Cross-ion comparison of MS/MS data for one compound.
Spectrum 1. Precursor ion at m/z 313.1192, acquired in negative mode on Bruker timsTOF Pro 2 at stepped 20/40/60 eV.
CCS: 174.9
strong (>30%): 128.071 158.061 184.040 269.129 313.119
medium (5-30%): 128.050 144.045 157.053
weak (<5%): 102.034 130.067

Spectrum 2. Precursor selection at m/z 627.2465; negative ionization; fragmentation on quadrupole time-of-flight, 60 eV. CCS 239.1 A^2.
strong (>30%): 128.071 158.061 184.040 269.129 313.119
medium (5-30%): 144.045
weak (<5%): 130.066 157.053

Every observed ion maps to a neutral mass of 314.1265 from 313.1192 as [M-H]-, 314.1269 from 627.2465 as [2M-H]-.
1. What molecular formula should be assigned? C17H18N2O4
2. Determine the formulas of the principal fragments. from the [2M-H]- precursor, 313.119 C17H17N2O4-, 269.129 C16H17N2O2-, 184.040 C11H6NO2-, 158.061 C10H8NO-, 128.071 C6H10NO2-
3. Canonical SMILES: n1(CC(=O)N2CCCC(C(=O)O)C2)ccc(=O)c2ccccc21
4. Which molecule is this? 1-[2-(4-oxo-1,4-dihydroquinolin-1-yl)acetyl]piperidine-3-carboxylic acid
